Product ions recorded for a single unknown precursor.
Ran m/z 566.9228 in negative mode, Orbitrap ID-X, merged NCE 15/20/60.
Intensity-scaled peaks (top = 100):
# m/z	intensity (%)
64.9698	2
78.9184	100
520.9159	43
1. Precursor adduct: [M+HCOO]-
2. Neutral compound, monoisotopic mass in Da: 521.9248
3. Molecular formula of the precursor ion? C21H17Br2N2O5S-
4. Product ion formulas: 520.9159 C20H15Br2N2O3S-, 78.9184 Br-
5. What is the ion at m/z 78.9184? Br-
6. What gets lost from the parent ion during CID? CH2O2 (formic acid from the adduct) to 520.9159
7. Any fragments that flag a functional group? 78.9184 = bromide
8. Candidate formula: C20H16Br2N2O3S
9. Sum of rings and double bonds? 13
10. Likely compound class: Benzene and substituted derivatives / Anilides
11. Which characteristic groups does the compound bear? amide, sulfonamide, benzene ring, aryl bromide
12. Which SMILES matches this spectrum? c1(C(=O)Nc2ccc(Br)cc2)ccc(Br)c(S(=O)(=O)NCc2ccccc2)c1
13. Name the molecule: RS-1
